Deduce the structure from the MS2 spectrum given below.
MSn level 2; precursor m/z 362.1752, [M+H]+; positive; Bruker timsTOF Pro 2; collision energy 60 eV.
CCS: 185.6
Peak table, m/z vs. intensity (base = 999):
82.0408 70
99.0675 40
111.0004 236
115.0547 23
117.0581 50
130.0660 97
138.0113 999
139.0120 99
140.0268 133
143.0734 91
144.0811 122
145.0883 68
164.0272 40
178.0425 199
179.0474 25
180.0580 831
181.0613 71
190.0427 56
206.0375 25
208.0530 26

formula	C18H24ClN5O
name	N-[(1-tert-butyl-1H-1,2,4-triazol-5-yl)methyl]-1-(2-chlorophenyl)pyrrolidine-3-carboxamide
smiles	CC(C)(C)n1ncnc1CNC(=O)C1CCN(c2ccccc2Cl)C1
